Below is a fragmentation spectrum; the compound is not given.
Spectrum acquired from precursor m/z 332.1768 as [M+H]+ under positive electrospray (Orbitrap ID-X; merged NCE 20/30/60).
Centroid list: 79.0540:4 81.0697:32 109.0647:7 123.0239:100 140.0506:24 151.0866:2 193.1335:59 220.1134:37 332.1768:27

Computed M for [M+H]+: 332.1768 - 1.0073 = 331.1695
Mass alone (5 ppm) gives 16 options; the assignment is C18H22FN3O2, error -0.2 ppm, RDBE 9.
Can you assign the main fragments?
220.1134 C13H15FNO+, loss of C5H8N2O
193.1335 C11H17N2O+, loss of C7H6FNO
140.0506 C7H7FNO+, loss of C11H16N2O
123.0239 C7H4FO+, loss of C11H19N3O
109.0647 C7H9O+, loss of C11H14FN3O
81.0697 C6H9+, loss of C12H14FN3O2
79.0540 C6H7+, loss of C12H16FN3O2
The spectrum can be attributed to 2-FLUORO-N-{1-[3-(PROPAN-2-YL)-1,2,4-OXADIAZOL-5-YL]CYCLOHEXYL}BENZAMIDE, C18H22FN3O2, c1(F)ccccc1C(=O)NC1(c2nc(C(C)C)no2)CCCCC1.
